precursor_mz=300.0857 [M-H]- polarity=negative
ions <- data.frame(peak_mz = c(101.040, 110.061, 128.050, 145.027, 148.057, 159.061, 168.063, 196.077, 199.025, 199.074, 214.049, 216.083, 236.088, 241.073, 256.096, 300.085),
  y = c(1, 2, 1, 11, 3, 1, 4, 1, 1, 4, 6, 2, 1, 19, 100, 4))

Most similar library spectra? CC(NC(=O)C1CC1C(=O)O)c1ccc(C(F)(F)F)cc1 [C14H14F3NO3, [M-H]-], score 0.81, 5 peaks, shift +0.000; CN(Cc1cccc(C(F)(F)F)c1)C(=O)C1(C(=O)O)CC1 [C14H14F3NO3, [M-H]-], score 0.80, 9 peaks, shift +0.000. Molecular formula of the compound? C14H14F3NO3. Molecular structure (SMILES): CN(Cc1ccccc1C(F)(F)F)C(=O)C1(C(=O)O)CC1. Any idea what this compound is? 1-[methyl({[2-(trifluoromethyl)phenyl]methyl})carbamoyl]cyclopropane-1-carboxylic acid. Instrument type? Bruker timsTOF Pro 2. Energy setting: stepped 20/40/60 eV. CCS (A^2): 165.3.
